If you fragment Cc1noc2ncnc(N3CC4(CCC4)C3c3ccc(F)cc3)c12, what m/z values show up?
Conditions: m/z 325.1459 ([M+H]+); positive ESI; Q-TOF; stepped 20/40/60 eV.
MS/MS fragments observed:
minor, 0-5% at m/z 127.055 [C10H7+] 134.045 151.062 [C6H7N4O+] 160.069 [C11H9F+].
intermediate, 5-30% at m/z 82.030 93.045 109.045 [C7H6F+] 133.047 [C9H6F+] 136.052 [C6H6N3O+] 146.054 [C10H7F+] 175.089 325.147 [C18H18FN4O+].
dominant, 30-100% at m/z 107.025 147.061 [C10H8F+] 163.062 [C7H7N4O+].
Collision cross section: 174.6
